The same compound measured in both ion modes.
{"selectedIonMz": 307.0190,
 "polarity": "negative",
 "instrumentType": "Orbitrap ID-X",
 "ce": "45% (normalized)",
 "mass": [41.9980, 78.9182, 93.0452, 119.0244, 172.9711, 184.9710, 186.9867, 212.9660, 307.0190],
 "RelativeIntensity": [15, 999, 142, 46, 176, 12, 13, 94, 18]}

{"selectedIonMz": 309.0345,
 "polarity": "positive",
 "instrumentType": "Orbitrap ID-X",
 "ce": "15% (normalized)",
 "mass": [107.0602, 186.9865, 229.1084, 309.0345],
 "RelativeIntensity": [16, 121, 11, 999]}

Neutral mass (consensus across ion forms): 308.0263 from 307.0190 as [M-H]-, 308.0272 from 309.0345 as [M+H]+
formula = C12H13BrN4O
fragments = from the [M-H]- precursor, 212.9660 C7H6BrN2O-, 172.9711 C5H6BrN2-, 119.0244 C6H3N2O-, 93.0452 C5H5N2-, 78.9182 Br-
smiles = Cc1nn(CC(=O)Nc2cccnc2)c(C)c1Br
name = 2-(4-bromo-3,5-dimethyl-1H-pyrazol-1-yl)-N-(3-pyridinyl)acetamide
